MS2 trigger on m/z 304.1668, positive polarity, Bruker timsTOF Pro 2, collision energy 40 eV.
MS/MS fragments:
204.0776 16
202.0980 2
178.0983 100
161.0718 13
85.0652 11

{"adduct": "[M+H]+", "formula": "C16H21N3O3", "smiles": "O=C(CC1CCCCO1)Nc1ccc(N2CCCC2=O)cn1", "name": "2-(oxan-2-yl)-N-[5-(2-oxopyrrolidin-1-yl)pyridin-2-yl]acetamide"}
